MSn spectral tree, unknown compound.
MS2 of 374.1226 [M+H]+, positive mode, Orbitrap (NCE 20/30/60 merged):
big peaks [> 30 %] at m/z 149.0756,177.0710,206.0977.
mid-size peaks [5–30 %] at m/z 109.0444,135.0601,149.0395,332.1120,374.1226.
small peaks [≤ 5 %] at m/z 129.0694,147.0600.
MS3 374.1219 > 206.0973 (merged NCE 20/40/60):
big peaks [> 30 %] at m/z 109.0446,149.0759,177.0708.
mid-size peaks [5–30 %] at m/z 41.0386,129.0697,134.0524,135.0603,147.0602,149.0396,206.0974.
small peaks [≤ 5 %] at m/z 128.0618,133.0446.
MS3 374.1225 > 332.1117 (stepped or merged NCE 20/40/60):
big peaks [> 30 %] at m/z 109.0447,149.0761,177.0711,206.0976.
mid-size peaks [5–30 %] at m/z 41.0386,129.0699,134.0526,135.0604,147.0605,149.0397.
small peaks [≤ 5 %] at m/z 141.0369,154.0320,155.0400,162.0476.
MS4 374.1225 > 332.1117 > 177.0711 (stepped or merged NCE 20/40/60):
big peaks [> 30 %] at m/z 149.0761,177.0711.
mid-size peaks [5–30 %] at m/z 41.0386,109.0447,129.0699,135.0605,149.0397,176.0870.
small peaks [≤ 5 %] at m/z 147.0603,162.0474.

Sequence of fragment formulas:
C20H21FNO3S+ -(C8H8O2S)-> C12H13FNO+
C20H21FNO3S+ -(C2H2O)-> C18H19FNO2S+ -(C7H9NOS)-> C11H10FO+
Question: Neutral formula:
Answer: C20H20FNO3S
Question: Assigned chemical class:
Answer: Organoheterocyclic compounds / Thienopyridines
Question: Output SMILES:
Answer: CC(=O)Oc1cc2c(s1)CCN(C(C(=O)C1CC1)c1ccccc1F)C2
Question: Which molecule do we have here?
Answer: Prasugrel
